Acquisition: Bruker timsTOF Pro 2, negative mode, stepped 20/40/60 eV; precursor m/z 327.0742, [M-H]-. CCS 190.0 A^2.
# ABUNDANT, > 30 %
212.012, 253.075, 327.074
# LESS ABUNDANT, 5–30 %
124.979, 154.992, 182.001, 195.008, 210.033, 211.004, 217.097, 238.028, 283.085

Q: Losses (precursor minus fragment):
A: CO2 (carbon dioxide) to 283.085
Q: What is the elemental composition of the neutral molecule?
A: C14H17ClN2O5
Q: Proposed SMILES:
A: CN(C)CCN(CC(=O)O)C(=O)c1cc(Cl)c2c(c1)OCO2
